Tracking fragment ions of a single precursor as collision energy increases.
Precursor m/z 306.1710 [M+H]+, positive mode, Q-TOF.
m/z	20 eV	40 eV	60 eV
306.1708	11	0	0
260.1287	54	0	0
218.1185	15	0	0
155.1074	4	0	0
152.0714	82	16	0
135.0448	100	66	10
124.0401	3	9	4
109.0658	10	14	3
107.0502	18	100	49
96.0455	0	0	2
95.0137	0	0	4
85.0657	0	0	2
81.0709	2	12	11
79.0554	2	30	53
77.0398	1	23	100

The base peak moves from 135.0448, C8H7O2+, at the lowest energy to 77.0398, C6H5+, at the highest.
Question: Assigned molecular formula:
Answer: C17H23NO4
Question: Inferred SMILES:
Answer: CCOC(=O)CC1(NC(=O)c2ccoc2C2CC2)CCCC1
